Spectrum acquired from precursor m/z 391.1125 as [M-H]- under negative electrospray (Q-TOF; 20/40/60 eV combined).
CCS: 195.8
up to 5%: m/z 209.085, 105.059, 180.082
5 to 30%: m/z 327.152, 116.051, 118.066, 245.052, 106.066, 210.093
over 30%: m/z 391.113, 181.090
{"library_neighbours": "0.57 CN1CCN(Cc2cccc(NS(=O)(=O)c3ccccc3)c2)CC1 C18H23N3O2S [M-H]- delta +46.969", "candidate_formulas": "C22H20N2O3S (+0.8 ppm), C18H19F2N4O2P (-4.1 ppm), C19H16N6O4 (-9.0 ppm), C23H18F2N2S (+9.9 ppm); 164 CHNOPSFCl formulas within 10 ppm", "formula": "C22H20N2O3S", "smiles": "Cc1ccc(NS(=O)(=O)c2ccc(C(=O)N3CCc4ccccc43)cc2)cc1"}
